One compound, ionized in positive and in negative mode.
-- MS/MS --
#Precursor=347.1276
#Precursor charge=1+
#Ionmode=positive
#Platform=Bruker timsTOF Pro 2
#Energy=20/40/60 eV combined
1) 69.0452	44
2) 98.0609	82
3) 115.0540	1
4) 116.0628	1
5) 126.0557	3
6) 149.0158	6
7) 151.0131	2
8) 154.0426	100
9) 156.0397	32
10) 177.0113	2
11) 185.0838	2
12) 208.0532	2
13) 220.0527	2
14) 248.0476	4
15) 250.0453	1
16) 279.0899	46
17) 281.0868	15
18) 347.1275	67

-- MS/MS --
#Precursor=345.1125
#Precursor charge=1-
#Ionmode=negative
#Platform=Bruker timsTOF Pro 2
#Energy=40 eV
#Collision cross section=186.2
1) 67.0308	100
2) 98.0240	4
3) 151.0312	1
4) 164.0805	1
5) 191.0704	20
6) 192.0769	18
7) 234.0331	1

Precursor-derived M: 346.1203 from 347.1276 as [M+H]+, 346.1198 from 345.1125 as [M-H]-.
Q: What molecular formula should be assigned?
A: C17H19ClN4O2
Q: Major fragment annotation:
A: from the [M+H]+ precursor, 279.0899 C14H16ClN2O2+, 154.0426 C8H9ClN+, 149.0158 C9H6Cl+, 98.0609 C5H8NO+, 69.0452 C3H5N2+
Q: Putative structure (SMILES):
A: CN1C(=O)CC(C(=O)NCCn2ccnc2)C1c1cccc(Cl)c1
